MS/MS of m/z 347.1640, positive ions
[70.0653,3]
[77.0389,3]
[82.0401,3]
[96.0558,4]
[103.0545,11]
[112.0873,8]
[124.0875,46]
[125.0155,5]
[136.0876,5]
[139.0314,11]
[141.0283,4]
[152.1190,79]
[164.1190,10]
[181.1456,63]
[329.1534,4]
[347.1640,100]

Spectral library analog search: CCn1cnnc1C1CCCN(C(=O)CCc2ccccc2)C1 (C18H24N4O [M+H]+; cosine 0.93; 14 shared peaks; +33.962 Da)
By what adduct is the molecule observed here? [M+H]+
Candidate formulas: C18H23ClN4O (+2.0 ppm), C16H22N6OS (-2.5 ppm), C14H29Cl2FN2O2 (-6.6 ppm), C17H24F2O5 (-7.1 ppm), C14H27N4O2PS (-7.3 ppm); 65 CHNOPSFCl formulas within 10 ppm
Neutral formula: C18H23ClN4O
Q: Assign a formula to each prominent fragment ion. 181.1456 C9H17N4+, 164.1190 C9H14N3+, 152.1190 C8H14N3+, 139.0314 C8H8Cl+, 125.0155 C7H6Cl+, 124.0875 C6H10N3+, 112.0873 C5H10N3+, 103.0545 C8H7+
functional_groups: amide, benzene ring, piperidine, aryl chloride
Any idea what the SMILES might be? C(CC(=O)N1CCCC(c2nncn2CC)C1)c1cccc(Cl)c1
MS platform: Bruker timsTOF Pro 2
CE: stepped 20/40/60 eV
CCS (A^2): 170.4
